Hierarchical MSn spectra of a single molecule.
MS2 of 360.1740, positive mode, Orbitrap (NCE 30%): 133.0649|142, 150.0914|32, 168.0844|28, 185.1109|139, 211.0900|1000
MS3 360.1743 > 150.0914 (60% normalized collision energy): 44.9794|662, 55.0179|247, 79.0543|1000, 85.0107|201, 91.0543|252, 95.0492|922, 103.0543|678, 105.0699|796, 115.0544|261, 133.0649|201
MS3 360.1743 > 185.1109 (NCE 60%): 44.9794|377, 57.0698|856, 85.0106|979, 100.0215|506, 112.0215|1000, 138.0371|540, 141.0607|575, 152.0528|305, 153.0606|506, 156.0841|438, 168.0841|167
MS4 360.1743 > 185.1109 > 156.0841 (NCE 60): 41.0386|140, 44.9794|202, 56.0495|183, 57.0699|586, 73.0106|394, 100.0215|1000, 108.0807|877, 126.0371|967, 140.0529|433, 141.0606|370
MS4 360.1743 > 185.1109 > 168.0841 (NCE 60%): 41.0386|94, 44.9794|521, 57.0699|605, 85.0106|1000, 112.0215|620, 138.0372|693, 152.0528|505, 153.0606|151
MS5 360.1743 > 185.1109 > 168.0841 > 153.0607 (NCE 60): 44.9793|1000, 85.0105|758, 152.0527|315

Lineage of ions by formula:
C19H26N3O2S+ -(C10H14N2OS)-> C9H12NO+
C19H26N3O2S+ -(C10H9NO2)-> C9H17N2S+ -(CH3N)-> C8H14NS+
C19H26N3O2S+ -(C10H9NO2)-> C9H17N2S+ -(H3N)-> C9H14NS+ -(CH3)-> C8H11NS+
- Name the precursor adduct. [M+H]+
- What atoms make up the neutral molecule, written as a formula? C19H25N3O2S
- Suggested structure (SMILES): CC(C)(C)c1nc(CCNC(=O)NC2c3ccccc3CC2O)cs1
